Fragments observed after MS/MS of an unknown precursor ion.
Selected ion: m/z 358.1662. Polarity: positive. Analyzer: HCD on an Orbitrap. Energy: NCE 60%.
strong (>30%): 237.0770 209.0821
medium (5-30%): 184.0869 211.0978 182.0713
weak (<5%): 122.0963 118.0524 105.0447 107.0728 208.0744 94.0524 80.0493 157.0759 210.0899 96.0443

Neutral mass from [M+H]+: 358.1662 - 1.0073 = 357.1589 Da.
Got 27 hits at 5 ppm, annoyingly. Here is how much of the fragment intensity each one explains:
C21H19N5O -0.1 ppm, 100%
C15H24ClF4N3 -1.6 ppm, 85%
C18H20FN5O2 -3.3 ppm, 100%
C9H22F2N9O2P -3.6 ppm, 96%
Candidate C21H19N5O preferred (-0.1 ppm, RDBE 15); candidates such as C18H20FN5O2 achieve the same coverage only with more heteroatom kinds.
Peak-by-peak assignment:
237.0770 C13H9N4O+, loss of C8H11N
211.0978 C12H11N4+, loss of C9H9NO
209.0821 C12H9N4+, loss of C9H11NO
122.0963 C8H12N+, loss of C13H8N4O
118.0524 C7H6N2+, loss of C14H14N3O
Bond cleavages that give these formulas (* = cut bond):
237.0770 *C(=O)Nc1c(-c2ccncc2)nc2ccccn12
211.0978 *Nc1c(-c2ccncc2)nc2ccccn12
209.0821 *Nc1c(-c2ccncc2)nc2ccccn12
122.0963 *Nc1ccc(C)c(C)c1
Annotated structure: 1-(3,4-DIMETHYLPHENYL)-3-[2-(PYRIDIN-4-YL)IMIDAZO[1,2-A]PYRIDIN-3-YL]UREA (C21H19N5O), Cc1ccc(NC(=O)Nc2c(-c3ccncc3)nc3ccccn23)cc1C
